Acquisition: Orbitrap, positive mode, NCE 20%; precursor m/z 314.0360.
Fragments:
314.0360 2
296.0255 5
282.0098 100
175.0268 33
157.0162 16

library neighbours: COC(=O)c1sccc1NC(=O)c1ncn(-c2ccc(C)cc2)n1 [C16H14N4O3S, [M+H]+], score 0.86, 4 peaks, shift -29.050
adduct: [M+H]+
formula: C12H12ClN3O3S
name: methyl 3-{[(4-chloro-1-ethyl-1H-pyrazol-3-yl)carbonyl]amino}-2-thiophenecarboxylate
smiles: CCn1cc(Cl)c(C(=O)Nc2ccsc2C(=O)OC)n1
